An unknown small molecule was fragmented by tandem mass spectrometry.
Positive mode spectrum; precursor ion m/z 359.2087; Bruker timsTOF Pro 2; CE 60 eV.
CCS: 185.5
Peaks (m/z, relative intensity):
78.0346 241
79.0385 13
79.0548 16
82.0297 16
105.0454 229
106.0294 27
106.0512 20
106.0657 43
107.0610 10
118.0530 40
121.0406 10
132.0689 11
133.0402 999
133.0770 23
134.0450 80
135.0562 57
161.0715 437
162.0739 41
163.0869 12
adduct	[M+H]+
neutral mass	358.2005
precursor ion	C19H27N4O3+
fragments	161.0715 C9H9N2O+; 135.0562 C7H7N2O+; 133.0402 C7H5N2O+; 118.0530 C7H6N2+; 106.0657 C7H8N+; 105.0454 C6H5N2+; 78.0346 C5H4N+
formula	C19H26N4O3
rdbe	9
groups	amide, aniline nitrogen, pyridine, piperidine
smiles	NC(=O)C1CCC(C2CCN(C(=O)c3ccc(N4CCC4)nc3)CC2)O1
